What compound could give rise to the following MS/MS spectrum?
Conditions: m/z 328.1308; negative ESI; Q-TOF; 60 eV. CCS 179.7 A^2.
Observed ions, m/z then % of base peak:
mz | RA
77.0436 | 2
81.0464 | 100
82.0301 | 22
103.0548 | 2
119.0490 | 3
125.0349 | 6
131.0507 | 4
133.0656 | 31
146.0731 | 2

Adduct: [M-H]-
Formula: C17H19N3O4
Smiles: Cn1ncc(C(=O)O)c1C(=O)N1CCOC(C)(c2ccccc2)C1
Name: 1-methyl-5-(2-methyl-2-phenylmorpholine-4-carbonyl)-1H-pyrazole-4-carboxylic acid
